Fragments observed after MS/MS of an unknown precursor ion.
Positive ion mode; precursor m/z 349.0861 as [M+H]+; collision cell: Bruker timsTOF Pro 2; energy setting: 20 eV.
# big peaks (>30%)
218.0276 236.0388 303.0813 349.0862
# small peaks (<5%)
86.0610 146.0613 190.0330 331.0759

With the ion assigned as [M+H]+, the free molecule has mass 349.0861 - 1.0073 = 348.0788.
Candidates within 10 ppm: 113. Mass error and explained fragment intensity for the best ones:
C14H10F2N6O3 +1.7 ppm, 100%
C10H15F3N2O8 +2.2 ppm, 100%
C16H16N2O5S +2.4 ppm, 100%
Tie-break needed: C16H16N2O5S = C14H10F2N6O3 on fragment coverage. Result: C16H16N2O5S (+2.4 ppm, RDBE 10).
Key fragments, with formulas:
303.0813 C15H15N2O3S+, loss of formic acid (or H2O + CO) (CH2O2)
218.0276 C11H8NO2S+, loss of C5H9NO3
86.0610 C4H8NO+, loss of C12H9NO4S
Structure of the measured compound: 4-[2-(4-methoxyphenyl)-1,3-thiazole-4-carbonyl]morpholine-3-carboxylic acid, C16H16N2O5S, COc1ccc(-c2nc(C(=O)N3CCOCC3C(=O)O)cs2)cc1.
